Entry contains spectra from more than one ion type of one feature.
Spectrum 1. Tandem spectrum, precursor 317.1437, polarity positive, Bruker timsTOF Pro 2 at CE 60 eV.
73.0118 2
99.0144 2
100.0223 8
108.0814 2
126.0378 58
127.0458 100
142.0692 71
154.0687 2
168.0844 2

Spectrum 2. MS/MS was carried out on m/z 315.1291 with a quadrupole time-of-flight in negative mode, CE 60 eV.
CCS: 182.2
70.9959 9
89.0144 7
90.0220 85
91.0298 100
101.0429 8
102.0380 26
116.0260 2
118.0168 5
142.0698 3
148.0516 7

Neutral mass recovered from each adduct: 316.1364 from 317.1437 as [M+H]+, 316.1364 from 315.1291 as [M-H]-.
- Composition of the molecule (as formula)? C16H20N4OS
- Fragment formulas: from the [M+H]+ precursor, 142.0692 C7H12NS+, 127.0458 C6H9NS+, 126.0378 C6H8NS+, 100.0223 C4H6NS+
- Structure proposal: Cc1nc(C(C)C)sc1C(C)N(C)C(=O)c1cc(C#N)c[nH]1
